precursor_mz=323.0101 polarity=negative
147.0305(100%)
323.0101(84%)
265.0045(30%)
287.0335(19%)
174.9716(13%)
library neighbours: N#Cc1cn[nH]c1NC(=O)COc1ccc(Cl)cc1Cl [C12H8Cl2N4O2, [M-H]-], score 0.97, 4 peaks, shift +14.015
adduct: [M-H]-
neutral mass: 324.0181
candidate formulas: C11H11ClF6S (-0.1 ppm), C13H10Cl2N4O2 (-2.2 ppm), C9H16ClF2O4PS (+3.2 ppm), C17H9O5P (-4.3 ppm), C14H4F4N2O3 (+4.9 ppm); 57 CHNOPSFCl formulas within 5 ppm
formula: C13H10Cl2N4O2
rdbe: 10
smiles: O=C(COc1c(C)cc(Cl)cc1Cl)Nc1[nH]ncc1C#N
instrument: Orbitrap ID-X
collision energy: NCE 20%
